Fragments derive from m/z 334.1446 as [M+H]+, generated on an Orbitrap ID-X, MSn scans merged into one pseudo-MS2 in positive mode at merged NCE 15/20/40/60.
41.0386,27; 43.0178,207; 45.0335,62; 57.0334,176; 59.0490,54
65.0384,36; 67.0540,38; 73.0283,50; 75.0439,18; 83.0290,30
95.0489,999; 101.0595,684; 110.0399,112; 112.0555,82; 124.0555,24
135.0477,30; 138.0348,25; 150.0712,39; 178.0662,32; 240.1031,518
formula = C18H20FNO4
smiles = Cc1ccc(CN(C(=O)C2OCCOC2C)c2ccc(F)cc2)o1
